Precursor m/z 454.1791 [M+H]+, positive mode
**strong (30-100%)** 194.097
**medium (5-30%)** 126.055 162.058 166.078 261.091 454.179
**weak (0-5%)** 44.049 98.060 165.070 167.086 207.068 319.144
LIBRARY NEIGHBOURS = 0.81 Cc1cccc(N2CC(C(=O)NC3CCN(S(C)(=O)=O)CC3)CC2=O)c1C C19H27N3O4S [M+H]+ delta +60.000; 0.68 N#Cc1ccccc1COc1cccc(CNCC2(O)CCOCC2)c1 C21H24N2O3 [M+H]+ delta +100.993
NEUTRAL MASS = 453.1722
FORMULA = C24H27N3O4S
SMILES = O=C(NCCN1CCS(=O)(=O)CC1)C1CC(=O)N(c2ccc3c(c2)Cc2ccccc2-3)C1
INSTRUMENT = Orbitrap ID-X
COLLISION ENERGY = NCE 20/30/60 merged
